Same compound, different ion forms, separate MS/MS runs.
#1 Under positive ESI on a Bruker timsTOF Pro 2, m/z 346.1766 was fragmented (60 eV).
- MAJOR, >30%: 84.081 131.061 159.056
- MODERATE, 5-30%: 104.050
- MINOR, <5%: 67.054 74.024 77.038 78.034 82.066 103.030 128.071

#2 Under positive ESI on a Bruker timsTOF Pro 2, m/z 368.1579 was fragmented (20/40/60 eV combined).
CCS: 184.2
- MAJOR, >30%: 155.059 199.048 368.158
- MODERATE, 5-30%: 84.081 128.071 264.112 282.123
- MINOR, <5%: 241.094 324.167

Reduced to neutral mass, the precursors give 345.1693 from 346.1766 as [M+H]+; 345.1687 from 368.1579 as [M+Na]+.
- What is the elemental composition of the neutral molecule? C18H23N3O4
- Major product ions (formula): from the [M+Na]+ precursor, 282.123 C16H16N3O2+; 199.048 C9H8N2NaO2+; 155.059 C8H8N2Na+; 128.071 C6H10NO2+; 84.081 C5H10N+
- Inferred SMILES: Cc1cccc2nc(C(=O)OC3CCN(C(=O)OC(C)C)CC3)cn12
- What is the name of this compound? propan-2-yl 4-{5-methylimidazo[1,2-a]pyridine-2-carbonyloxy}piperidine-1-carboxylate
